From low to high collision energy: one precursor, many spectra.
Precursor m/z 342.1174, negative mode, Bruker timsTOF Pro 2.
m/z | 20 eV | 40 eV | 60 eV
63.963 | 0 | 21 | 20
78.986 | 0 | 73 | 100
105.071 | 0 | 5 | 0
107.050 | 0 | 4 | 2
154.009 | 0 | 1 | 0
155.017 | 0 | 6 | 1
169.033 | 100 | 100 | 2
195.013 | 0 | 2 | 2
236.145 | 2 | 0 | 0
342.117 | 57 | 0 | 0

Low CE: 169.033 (C8H9O2S-) most intense. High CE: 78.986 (CH3O2S-) most intense.
Anyone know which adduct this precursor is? [M-H]-. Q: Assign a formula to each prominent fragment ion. 169.033 C8H9O2S-; 78.986 CH3O2S-; 63.963 O2S-. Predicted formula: C19H21NO3S. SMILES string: Cc1cccc(S(=O)(=O)CC(=O)NC(c2ccccc2)C2CC2)c1.
